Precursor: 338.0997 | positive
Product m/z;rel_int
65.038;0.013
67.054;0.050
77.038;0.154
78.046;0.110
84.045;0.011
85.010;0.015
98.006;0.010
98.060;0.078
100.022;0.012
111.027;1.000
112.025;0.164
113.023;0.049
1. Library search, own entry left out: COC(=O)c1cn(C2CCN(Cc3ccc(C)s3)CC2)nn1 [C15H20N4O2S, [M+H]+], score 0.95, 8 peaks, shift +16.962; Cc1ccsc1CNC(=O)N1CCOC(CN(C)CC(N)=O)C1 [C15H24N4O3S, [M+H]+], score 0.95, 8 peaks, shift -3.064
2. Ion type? [M+H]+
3. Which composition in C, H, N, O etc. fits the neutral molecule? C15H19N3O2S2
4. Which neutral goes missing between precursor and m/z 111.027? C9H13N3O2S
5. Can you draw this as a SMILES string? Cc1ccc(CNC(=O)CN2CCOC(c3nccs3)C2)s1
6. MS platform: Bruker timsTOF Pro 2
7. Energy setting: 60 eV
8. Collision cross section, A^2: 179.7
